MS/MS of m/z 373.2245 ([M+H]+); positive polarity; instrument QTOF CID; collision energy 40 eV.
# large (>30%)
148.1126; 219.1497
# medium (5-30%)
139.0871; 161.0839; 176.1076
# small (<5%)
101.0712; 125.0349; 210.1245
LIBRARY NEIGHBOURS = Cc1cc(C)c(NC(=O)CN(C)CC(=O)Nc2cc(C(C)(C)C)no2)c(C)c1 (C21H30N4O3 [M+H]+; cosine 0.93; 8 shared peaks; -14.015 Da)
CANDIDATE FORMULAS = C20H28N4O3 (+2.9 ppm), C20H36O2S2 (+4.2 ppm), C19H32O7 (+6.5 ppm); 48 CHNOPSFCl formulas within 10 ppm
FORMULA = C20H28N4O3
GROUPS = amide; tertiary amine; benzene ring
SMILES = Cc1cc(C)c(NC(=O)CN(C)CC(=O)Nc2cc(C(C)C)no2)c(C)c1
NAME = 2-[methyl({[(2,4,6-trimethylphenyl)carbamoyl]methyl})amino]-N-[3-(propan-2-yl)-1,2-oxazol-5-yl]acetamide
